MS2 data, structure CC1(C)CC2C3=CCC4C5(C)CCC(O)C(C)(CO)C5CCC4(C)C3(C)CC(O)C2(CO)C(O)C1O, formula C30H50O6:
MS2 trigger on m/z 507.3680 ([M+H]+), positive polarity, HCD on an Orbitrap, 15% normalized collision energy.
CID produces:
**30-100%** 471.346 [C30H47O4+], 453.336 [C30H45O3+]
**5-30%** 435.325 [C30H43O2+], 489.357 [C30H49O5+], 223.169 [C14H23O2+], 207.174 [C14H23O+], 247.169 [C16H23O2+], 441.336 [C29H45O3+], 336.097, 423.325 [C29H43O2+], 229.158 [C16H21O+], 507.368 [C30H51O6+], 417.314, 263.163 [C16H23O3+], 405.314, 205.159 [C14H21O+], 395.294 [C27H39O2+], 217.159 [C15H21O+]
